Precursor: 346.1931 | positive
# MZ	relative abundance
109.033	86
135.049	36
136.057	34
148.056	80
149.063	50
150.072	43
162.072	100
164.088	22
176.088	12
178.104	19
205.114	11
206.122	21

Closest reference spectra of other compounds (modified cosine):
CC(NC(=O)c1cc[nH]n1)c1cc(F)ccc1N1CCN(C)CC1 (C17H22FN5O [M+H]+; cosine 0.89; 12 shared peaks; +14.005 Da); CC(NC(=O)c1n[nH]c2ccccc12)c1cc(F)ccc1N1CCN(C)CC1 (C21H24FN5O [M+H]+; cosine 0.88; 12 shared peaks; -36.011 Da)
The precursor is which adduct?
[M+H]+
Elemental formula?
C19H24FN3O2
Give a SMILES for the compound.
Cc1ccoc1C(=O)NC(C)c1cc(F)ccc1N1CCN(C)CC1
Exam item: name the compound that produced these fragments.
N-{1-[5-fluoro-2-(4-methylpiperazin-1-yl)phenyl]ethyl}-3-methylfuran-2-carboxamide
Instrument:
Bruker timsTOF Pro 2
Collision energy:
60 eV
Collision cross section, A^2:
180.4
